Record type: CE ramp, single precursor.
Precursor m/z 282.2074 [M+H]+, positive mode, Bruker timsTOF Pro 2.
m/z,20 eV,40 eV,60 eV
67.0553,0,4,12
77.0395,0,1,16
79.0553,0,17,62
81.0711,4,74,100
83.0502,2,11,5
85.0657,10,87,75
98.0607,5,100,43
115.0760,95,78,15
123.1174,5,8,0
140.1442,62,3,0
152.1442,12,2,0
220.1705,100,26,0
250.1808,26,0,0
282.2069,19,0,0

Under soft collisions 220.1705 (C14H22NO+) leads; under hard collisions 81.0711 (C6H9+) leads.
Formula: C16H27NO3
Smiles: COC1(C(=O)NC2CC2C2CCCCC2)CCOCC1
